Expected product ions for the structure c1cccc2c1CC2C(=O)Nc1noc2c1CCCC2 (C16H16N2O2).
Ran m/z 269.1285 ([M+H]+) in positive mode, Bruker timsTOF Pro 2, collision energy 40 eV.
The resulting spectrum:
Mass           intensity [%]  Ion
77.0393        11             C6H5+
91.0547        6              C7H7+
103.0547       100            C8H7+
117.0577       3              C8H7N+
118.0655       10             C8H8N+
119.0496       3              C8H7O+
130.0657       5              C9H8N+
131.0496       3              C9H7O+
146.0606       3              C9H8NO+
148.0760       2              C9H10NO+
Ion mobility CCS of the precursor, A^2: 162.8
